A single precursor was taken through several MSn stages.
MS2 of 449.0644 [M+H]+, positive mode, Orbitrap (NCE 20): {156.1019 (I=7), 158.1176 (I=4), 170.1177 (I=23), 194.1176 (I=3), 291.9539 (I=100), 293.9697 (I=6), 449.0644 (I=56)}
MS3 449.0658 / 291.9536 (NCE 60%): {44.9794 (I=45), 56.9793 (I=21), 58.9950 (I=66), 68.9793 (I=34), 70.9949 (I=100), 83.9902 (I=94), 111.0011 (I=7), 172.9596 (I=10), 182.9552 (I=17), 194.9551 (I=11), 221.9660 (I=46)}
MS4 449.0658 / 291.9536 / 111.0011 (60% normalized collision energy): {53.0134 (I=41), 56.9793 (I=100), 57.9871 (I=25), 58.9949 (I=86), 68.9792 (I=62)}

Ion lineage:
C19H22BrN4O2S+, minus C8H15NO2 gives C11H7BrN3S+
Formula	C19H21BrN4O2S
Smiles	c1cc(-c2nnc3sc(CN4CCCC(C(=O)OCC)C4)cn23)ccc1Br
